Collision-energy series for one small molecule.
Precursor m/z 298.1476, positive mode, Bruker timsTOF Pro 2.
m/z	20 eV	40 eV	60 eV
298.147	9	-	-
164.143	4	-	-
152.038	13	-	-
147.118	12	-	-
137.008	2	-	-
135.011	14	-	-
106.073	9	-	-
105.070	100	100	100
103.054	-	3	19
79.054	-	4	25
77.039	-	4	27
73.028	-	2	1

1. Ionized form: [M+H]+
2. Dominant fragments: 152.038 C4H10NO3S+, 147.118 C11H15+, 135.011 C4H7O3S+, 105.070 C8H9+, 103.054 C8H7+, 79.054 C6H7+, 77.039 C6H5+
3. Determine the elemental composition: C15H23NO3S
4. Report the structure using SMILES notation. CCC(Cc1ccc(C)cc1)NC(=O)CCS(C)(=O)=O
